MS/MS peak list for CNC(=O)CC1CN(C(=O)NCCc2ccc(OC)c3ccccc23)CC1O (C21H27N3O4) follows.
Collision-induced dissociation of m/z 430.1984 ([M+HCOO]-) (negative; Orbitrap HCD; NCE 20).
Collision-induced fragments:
mz,intensity
44.9977,100
157.0976,20
159.0670,2
384.1925,11
